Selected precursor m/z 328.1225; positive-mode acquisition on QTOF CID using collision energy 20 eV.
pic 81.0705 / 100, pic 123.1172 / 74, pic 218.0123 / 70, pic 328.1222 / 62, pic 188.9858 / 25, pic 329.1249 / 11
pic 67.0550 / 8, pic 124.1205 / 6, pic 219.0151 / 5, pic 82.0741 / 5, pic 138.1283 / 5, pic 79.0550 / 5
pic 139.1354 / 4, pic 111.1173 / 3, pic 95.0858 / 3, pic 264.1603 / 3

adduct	[M+H]+
formula	C15H21NO5S
name	methyl 5-{7-azaspiro[4.5]decane-7-sulfonyl}furan-3-carboxylate
smiles	COC(=O)c1coc(S(=O)(=O)N2CCCC3(CCCC3)C2)c1
